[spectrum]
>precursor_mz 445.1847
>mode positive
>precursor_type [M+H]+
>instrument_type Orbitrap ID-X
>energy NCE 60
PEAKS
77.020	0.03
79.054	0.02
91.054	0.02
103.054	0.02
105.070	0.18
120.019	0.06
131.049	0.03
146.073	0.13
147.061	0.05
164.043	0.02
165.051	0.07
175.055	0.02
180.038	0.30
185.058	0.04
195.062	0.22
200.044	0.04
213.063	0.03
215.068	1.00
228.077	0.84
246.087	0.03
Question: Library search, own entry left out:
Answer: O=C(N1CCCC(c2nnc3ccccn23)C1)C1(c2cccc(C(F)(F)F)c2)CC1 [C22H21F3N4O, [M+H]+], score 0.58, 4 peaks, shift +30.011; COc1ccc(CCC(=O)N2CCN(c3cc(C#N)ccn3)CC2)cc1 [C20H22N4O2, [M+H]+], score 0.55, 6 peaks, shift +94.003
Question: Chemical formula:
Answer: C23H23F3N4O2
Question: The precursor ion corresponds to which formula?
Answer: C23H24F3N4O2+
Question: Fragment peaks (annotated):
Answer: 228.077 C12H10N3O2+, 215.068 C11H10F3O+, 195.062 C11H9F2O+, 185.058 C10H8F3+, 165.051 C10H7F2+, 120.019 C5H2N3O+, 105.070 C8H9+
Question: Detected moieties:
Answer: amide, methoxy, benzene ring, pyrazole, trifluoromethyl
Question: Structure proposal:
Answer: COc1ccc(C2CC(C(F)(F)F)n3ncc(C(=O)NCCc4ccccc4)c3N2)cc1
